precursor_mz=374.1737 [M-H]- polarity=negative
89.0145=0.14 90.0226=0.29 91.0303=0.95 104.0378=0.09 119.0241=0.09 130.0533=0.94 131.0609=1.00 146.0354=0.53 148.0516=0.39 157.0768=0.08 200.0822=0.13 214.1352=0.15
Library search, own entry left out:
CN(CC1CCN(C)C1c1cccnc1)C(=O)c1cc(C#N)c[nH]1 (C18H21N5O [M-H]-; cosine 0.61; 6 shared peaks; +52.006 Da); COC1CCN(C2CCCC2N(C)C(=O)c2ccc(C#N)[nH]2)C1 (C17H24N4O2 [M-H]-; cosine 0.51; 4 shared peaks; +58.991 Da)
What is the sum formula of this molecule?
C20H21N7O
Peak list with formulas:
214.1352 C13H16N3-, 157.0768 C10H9N2-, 146.0354 C7H4N3O-, 131.0609 C8H7N2-, 130.0533 C8H6N2-
What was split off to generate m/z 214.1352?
C7H4N4O
Elucidated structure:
Cn1nnc2c(C(=O)N3CCC(Cc4nc5ccccc5[nH]4)CC3)ccnc21
Instrument:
Bruker timsTOF Pro 2
Which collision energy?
60 eV
Collision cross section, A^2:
206.8
